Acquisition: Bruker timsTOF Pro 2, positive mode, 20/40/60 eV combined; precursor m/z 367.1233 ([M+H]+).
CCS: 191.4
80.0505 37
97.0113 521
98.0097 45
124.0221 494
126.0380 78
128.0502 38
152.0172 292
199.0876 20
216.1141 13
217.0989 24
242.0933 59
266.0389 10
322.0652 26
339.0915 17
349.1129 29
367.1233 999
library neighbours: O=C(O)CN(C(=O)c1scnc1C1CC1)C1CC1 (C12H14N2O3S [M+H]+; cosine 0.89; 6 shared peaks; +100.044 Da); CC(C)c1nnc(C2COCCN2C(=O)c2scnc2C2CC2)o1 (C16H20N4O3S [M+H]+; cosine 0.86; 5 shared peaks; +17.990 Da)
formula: C19H18N4O2S
precursor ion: C19H19N4O2S+
fragments: 152.0172 C7H6NOS+; 126.0380 C6H8NS+; 124.0221 C6H6NS+
smiles: CCNC(=O)c1cc(NC(=O)c2scnc2C2CC2)nc2ccccc12
